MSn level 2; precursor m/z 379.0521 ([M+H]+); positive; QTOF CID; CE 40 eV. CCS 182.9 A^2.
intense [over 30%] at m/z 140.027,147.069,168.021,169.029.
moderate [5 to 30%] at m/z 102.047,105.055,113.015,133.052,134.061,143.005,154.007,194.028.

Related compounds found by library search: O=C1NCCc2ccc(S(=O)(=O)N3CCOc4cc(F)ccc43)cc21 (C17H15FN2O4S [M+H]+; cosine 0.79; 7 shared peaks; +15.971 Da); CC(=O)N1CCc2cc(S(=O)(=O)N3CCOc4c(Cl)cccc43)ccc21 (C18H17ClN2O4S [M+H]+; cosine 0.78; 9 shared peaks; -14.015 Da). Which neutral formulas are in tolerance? C12H18ClF2O7P (+0.4 ppm), C17H15ClN2O4S (+1.9 ppm), C13H22ClF2O2PS2 (-1.9 ppm), C8H16F5N2O5PS (+2.8 ppm), C10H17ClF6N2S2 (+5.9 ppm); 193 CHNOPSFCl formulas within 10 ppm. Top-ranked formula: C17H15ClN2O4S. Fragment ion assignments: 168.021 C8H7ClNO+; 140.027 C7H7ClN+; 113.015 C6H6Cl+. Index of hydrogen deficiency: 11. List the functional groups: lactam; aniline nitrogen; sulfonamide; benzene ring; aryl chloride. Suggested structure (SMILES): O=C1NCCc2ccc(S(=O)(=O)N3CCOc4ccc(Cl)cc43)cc21.
